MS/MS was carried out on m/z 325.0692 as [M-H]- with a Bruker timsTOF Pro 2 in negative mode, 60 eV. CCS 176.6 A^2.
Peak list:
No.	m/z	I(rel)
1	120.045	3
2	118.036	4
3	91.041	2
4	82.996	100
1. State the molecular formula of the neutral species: C14H18N2O3S2
2. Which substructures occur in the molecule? methoxy, aniline nitrogen, sulfonamide, benzene ring, thiophene
3. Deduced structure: COc1cc(NCc2cccs2)ccc1S(=O)(=O)N(C)C
